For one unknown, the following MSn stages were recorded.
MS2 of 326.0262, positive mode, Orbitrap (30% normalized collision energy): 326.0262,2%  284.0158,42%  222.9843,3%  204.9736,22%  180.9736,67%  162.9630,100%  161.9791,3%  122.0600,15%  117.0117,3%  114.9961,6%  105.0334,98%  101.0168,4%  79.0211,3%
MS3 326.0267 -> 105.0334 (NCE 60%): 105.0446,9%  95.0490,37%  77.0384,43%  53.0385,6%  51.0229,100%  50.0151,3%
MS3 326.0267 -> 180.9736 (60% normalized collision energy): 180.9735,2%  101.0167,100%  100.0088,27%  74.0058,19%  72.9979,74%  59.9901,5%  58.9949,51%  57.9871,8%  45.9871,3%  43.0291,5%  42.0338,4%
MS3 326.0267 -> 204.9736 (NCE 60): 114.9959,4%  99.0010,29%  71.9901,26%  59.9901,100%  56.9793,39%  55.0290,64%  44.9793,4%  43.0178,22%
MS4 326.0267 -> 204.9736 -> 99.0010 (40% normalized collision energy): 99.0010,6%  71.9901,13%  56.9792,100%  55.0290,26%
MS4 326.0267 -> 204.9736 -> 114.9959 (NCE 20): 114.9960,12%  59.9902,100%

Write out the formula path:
C12H12N3O4S2+ -(C5H7N3O3S2)-> C7H5O+
C12H12N3O4S2+ -(C7H7NO)-> C5H5N2O3S2+ -(C2H2O3S)-> C3H3N2S+
Ionization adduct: [M+H]+
Which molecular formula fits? C12H11N3O4S2
Structure, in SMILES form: CC(=O)Nc1ncc(S(=O)(=O)NC(=O)c2ccccc2)s1
